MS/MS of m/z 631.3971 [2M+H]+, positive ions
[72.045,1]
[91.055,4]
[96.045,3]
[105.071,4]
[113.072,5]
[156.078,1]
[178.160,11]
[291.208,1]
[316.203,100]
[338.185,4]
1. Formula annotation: C18H25N3O2
2. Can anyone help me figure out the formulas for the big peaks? 316.203 C18H26N3O2+; 178.160 C12H20N+; 113.072 C5H9N2O+
3. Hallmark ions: 91.055 = benzyl/tropylium
4. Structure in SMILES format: Cc1cc(CNC(=O)NCC(Cc2ccccc2)C(C)C)on1
5. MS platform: Bruker timsTOF Pro 2
6. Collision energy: stepped 20/40/60 eV
7. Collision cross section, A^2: 245.2
